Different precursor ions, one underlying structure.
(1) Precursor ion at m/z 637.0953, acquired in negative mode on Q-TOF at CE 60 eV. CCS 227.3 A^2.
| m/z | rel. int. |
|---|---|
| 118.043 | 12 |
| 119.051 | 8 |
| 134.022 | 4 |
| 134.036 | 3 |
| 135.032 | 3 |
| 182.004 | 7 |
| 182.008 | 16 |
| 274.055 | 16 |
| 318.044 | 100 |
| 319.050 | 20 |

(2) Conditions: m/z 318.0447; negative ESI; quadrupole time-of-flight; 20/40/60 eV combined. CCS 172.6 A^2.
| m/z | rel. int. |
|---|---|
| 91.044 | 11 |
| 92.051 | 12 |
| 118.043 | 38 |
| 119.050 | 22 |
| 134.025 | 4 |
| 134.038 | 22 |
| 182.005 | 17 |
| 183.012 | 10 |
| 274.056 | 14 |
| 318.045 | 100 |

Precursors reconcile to 319.0513 from 637.0953 as [2M-H]-; 319.0520 from 318.0447 as [M-H]-.
1. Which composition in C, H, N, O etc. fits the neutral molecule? C15H13NO5S
2. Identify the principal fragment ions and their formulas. from the [2M-H]- precursor, 318.044 C15H12NO5S-; 274.055 C14H12NO3S-; 182.008 C11H4NS-; 119.051 C8H7O-; 118.043 C8H6O-
3. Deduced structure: O=C(O)c1cccc(NS(=O)(=O)c2ccc3c(c2)CCO3)c1
4. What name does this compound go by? 3-(2,3-dihydro-1-benzofuran-5-sulfonamido)benzoic acid
